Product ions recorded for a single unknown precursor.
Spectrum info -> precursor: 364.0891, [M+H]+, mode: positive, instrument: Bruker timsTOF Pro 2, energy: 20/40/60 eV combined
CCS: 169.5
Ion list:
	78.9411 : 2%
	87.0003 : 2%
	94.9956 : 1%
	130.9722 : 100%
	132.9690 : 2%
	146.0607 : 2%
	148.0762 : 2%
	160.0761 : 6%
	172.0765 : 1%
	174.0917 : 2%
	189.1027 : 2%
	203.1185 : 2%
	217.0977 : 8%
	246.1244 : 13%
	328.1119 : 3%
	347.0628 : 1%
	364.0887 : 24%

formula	C17H18ClN3O2S
rdbe	10
smiles	O=C(NCc1ccc(Cl)s1)N1CC2CC(C1)c1cccc(=O)n1C2
